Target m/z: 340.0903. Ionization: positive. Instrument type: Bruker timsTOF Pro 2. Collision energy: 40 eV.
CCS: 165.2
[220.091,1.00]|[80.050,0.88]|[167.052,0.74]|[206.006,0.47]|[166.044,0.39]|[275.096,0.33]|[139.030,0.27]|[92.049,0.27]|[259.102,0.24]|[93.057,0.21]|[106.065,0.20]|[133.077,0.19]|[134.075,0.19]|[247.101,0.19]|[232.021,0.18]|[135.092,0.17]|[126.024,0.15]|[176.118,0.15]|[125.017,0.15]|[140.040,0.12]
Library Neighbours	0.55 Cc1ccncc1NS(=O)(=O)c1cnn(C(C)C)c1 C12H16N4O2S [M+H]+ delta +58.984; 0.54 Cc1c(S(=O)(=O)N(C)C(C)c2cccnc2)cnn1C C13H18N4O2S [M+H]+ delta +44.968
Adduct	[M+H]+
Formula	C13H17N5O2S2
Smiles	NS(=O)(=O)c1cnc(N2CCN(Cc3ccncc3)CC2)s1
